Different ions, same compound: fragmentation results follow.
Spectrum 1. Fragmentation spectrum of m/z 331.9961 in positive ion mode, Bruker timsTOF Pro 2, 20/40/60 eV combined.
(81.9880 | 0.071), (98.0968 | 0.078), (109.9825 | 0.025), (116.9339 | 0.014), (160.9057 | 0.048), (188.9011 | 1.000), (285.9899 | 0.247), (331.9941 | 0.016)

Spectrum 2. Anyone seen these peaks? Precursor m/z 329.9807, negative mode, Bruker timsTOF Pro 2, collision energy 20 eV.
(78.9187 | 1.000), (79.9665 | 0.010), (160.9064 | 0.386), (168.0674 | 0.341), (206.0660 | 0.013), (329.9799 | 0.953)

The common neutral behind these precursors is 330.9888 from 331.9961 as [M+H]+; 330.9880 from 329.9807 as [M-H]-.
What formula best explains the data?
C12H14BrNO3S
Give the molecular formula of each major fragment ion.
from the [M-H]- precursor, 168.0674 C8H10NO3-, 160.9064 C4H2BrS-, 78.9187 Br-
Best-matching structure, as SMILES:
CC1CCCN(C(=O)c2sccc2Br)C1C(=O)O
